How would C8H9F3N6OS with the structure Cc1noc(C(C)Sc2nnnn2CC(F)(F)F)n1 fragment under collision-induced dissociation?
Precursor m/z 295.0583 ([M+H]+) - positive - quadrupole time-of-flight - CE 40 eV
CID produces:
mz|intensity|label
69.0450|4|C3H5N2+
74.0068|100|
83.0247|25|C3H3N2O+
83.0616|30|C4H7N2+
85.0404|25|C3H5N2O+
86.9919|11|
110.0213|14|
111.0561|13|C5H7N2O+
125.0324|4|
126.0279|5|
141.9951|22|
143.0284|64|
CCS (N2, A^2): 154.5
